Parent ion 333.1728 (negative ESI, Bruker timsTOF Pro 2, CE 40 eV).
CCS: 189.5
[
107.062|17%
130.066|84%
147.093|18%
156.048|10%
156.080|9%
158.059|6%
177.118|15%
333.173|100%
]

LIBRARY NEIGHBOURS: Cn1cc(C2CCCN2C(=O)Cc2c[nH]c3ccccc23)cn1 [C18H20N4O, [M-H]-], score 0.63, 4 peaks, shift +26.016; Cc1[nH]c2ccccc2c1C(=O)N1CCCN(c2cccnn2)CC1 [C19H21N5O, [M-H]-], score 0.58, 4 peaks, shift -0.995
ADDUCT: [M-H]-
CANDIDATE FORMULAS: C17H23FN4O2 (-1.3 ppm), C20H22N4O (+2.1 ppm), C10H20F2N10O (+3.3 ppm), C12H26N6O3S (+4.1 ppm), C15H28FN2O3P (-6.2 ppm); 31 CHNOPSFCl formulas within 10 ppm
FORMULA: C20H22N4O
FRAGMENTS: 147.093 C9H11N2-; 130.066 C9H8N-; 107.062 C6H7N2-
SMILES: Cc1ccnc(N2CCN(C(=O)c3c(C)[nH]c4ccccc34)CC2)c1
NAME: 2-methyl-3-[4-(4-methylpyridin-2-yl)piperazine-1-carbonyl]-1H-indole
